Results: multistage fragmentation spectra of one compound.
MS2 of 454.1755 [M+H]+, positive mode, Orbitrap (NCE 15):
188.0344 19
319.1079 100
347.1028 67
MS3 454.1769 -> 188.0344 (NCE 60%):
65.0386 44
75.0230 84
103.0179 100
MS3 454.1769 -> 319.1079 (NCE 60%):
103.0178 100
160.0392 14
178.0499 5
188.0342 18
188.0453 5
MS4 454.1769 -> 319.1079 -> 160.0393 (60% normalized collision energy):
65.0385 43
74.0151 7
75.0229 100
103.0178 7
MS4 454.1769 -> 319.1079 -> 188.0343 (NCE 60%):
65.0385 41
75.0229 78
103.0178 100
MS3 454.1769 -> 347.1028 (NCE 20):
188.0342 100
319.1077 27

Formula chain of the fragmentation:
C27H24N3O4+ -(C17H18N2O)-> C10H6NO3+
C27H24N3O4+ -(C8H9NO)-> C19H15N2O3+ -(C10H9NO)-> C9H6NO2+
C27H24N3O4+ -(C8H9NO)-> C19H15N2O3+ -(C9H9N)-> C10H6NO3+
C27H24N3O4+ -(C7H9N)-> C20H15N2O4+
Formula: C27H23N3O4
Smiles: O=C1c2ccc(C(=O)N3c4ccccc4CCC3C(=O)Nc3ccccc3C)cc2C(=O)N1C
